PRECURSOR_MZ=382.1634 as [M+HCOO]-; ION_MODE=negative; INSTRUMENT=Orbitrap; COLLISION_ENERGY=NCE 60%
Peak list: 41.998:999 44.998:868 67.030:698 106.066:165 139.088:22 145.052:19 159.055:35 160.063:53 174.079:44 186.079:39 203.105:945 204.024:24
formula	C17H19N7O
smiles	N(C(=O)NCCNc1ccc(-n2cccn2)nn1)c1ccc(C)cc1
